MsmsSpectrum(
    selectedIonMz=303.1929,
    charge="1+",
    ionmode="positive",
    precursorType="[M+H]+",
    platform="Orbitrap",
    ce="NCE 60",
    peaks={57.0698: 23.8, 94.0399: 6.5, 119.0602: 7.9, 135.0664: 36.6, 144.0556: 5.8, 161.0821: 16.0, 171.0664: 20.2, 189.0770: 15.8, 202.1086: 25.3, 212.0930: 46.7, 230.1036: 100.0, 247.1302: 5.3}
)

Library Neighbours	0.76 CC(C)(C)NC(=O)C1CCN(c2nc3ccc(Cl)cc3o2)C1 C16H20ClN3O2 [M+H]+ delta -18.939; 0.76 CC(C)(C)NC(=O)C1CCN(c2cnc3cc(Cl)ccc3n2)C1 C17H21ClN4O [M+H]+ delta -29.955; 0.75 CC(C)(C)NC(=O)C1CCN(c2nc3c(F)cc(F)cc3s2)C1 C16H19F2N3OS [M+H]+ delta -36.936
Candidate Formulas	C15H22N6O (+0.4 ppm), C17H25F3O (-0.4 ppm), C10H22F4N6 (+4.7 ppm); 9 CHNOPSFCl formulas within 5 ppm
Formula	C15H22N6O
Precursor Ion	C15H23N6O+
Fragments	247.1302 C11H15N6O+; 230.1036 C11H12N5O+; 212.0930 C11H10N5+; 202.1086 C10H12N5+; 171.0664 C9H7N4+; 161.0821 C8H9N4+; 135.0664 C6H7N4+; 57.0698 C4H9+
Smiles	Cc1nnc2c(N3CCC(C(=O)NC(C)(C)C)C3)nccn12
